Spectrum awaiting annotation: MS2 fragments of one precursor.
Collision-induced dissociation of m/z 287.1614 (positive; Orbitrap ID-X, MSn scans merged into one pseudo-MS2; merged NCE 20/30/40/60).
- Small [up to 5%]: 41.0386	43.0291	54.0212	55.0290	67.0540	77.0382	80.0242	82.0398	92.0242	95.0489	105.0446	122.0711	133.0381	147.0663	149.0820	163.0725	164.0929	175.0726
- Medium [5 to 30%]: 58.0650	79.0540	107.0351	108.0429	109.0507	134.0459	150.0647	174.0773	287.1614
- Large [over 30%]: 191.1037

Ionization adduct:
[M+H]+
Molecular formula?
C14H18N6O
Exam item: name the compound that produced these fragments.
abacavir
Deduced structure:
Nc1nc(NC2CC2)c2ncn(C3C=CC(CO)C3)c2n1
